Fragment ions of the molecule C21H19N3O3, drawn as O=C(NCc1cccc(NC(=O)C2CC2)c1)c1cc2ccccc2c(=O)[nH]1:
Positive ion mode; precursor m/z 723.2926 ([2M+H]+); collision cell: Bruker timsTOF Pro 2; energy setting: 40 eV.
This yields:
moz = 362.1510 ab = 1.00 label = C21H20N3O3+; moz = 174.0925 ab = 0.33 label = C11H12NO+; moz = 294.1246 ab = 0.29 label = C17H16N3O2+; moz = 344.1386 ab = 0.05 label = C21H18N3O2+
CCS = 250.8
